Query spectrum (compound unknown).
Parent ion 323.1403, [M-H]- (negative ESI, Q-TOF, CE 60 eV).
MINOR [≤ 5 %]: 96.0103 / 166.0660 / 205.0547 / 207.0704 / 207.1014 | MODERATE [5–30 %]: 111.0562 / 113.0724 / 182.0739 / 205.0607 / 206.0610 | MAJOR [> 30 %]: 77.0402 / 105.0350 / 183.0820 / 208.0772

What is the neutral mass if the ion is [M-H]-? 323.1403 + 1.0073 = 324.1476 Da.
44 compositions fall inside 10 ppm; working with C19H20N2O3 (+0.6 ppm; RDBE 11).
Fragment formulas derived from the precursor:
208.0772 C14H10NO-, loss of C5H9NO2
206.0610 C14H8NO-, loss of C5H11NO2
205.0607 C10H9N2O3-, loss of C9H10
183.0820 C13H11O-, loss of C6H8N2O2
182.0739 C13H10O-, loss of C6H9N2O2
113.0724 C5H9N2O-, loss of C14H10O2
111.0562 C5H7N2O-, loss of C14H12O2
105.0350 C7H5O-, loss of C12H14N2O2
77.0402 C6H5-, loss of C13H14N2O3
Substructures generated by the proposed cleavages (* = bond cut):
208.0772 *NC(=O)c1cc(Cc2ccccc2)ccc1*
206.0610 *NC(=O)c1cc(Cc2ccccc2)ccc1*
183.0820 *c1cc(Cc2ccccc2)ccc1O
182.0739 *c1cc(Cc2ccccc2)ccc1O
Record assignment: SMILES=O=C1CCC(NC(=O)c2cc(Cc3ccccc3)ccc2O)CN1; formula=C19H20N2O3
